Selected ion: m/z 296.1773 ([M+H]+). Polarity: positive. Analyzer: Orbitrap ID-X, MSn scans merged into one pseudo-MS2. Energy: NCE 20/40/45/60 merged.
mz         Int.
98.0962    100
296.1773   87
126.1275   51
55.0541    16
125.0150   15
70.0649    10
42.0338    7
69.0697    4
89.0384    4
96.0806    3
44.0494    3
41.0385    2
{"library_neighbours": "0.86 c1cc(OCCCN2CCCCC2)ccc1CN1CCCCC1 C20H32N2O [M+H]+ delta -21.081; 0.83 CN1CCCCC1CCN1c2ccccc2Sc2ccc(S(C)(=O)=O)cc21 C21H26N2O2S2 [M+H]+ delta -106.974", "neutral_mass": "295.1703", "candidate_formulas": "C8H22FN9S (-0.9 ppm), C17H26ClNO (-0.9 ppm), C10H23ClFN7 (+4.3 ppm); 8 CHNOPSFCl formulas within 5 ppm", "formula": "C17H26ClNO", "smiles": "Clc1ccc(CCCOCCCN2CCCCC2)cc1", "name": "Pitolisant"}
